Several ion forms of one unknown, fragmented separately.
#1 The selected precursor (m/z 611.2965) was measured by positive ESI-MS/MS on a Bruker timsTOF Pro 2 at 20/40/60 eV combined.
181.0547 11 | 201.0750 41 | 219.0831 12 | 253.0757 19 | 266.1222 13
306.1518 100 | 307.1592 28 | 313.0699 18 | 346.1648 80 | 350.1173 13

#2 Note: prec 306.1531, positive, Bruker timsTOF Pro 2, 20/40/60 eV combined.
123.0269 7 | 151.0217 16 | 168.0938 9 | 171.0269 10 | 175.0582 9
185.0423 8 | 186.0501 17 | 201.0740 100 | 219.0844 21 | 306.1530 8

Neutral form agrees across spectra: 305.1446 from 611.2965 as [2M+H]+; 305.1458 from 306.1531 as [M+H]+.
1. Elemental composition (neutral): C17H23NO2S
2. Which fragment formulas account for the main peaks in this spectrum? from the [2M+H]+ precursor, 306.1518 C17H24NO2S+; 266.1222 C14H20NO2S+; 219.0831 C13H15OS+
3. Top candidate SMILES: Cc1ccc(SC2CCCC2)c(C(=O)N2CCC(O)C2)c1
